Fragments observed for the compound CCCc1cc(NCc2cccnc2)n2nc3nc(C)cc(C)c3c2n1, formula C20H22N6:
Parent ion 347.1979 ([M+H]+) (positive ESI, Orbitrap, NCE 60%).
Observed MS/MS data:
92.0493, 15%; 93.0572, 6%; 161.0947, 10%; 174.1026, 5%; 186.0900, 26%; 187.0977, 21%; 200.1056, 8%; 201.1135, 3%; 212.0932, 6%; 215.1291, 23%; 226.1088, 15%; 227.1165, 100%; 240.1244, 20%; 254.1398, 4%; 255.1478, 10%; 347.1975, 10%
